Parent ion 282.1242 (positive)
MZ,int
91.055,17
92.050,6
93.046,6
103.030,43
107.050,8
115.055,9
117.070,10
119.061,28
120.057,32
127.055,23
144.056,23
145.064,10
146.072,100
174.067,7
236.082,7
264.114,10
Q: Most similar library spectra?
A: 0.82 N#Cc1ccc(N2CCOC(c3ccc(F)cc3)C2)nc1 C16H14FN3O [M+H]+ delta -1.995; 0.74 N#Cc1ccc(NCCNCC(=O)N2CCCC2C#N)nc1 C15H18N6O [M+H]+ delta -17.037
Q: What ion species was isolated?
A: [M+H]+
Q: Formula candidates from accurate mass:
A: C16H15N3O2 (+1.8 ppm), C13H19ClF3N (+4.0 ppm), C15H20ClNO2 (-4.7 ppm), C10H17F2N3O4 (-6.4 ppm); 21 CHNOPSFCl formulas within 10 ppm
Q: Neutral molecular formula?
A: C16H15N3O2
Q: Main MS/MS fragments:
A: 146.072 C8H8N3+, 145.064 C10H9O+, 144.056 C8H6N3+, 127.055 C10H7+, 120.057 C6H6N3+, 119.061 C7H7N2+, 103.030 C6H3N2+, 91.055 C7H7+
Q: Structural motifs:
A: phenol; nitrile; benzene ring; pyridine; morpholine
Q: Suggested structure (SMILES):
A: N#Cc1cccc(N2CCOC(c3cccc(O)c3)C2)n1
Q: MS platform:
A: Bruker timsTOF Pro 2
Q: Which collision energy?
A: 40 eV
Q: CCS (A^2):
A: 161.6
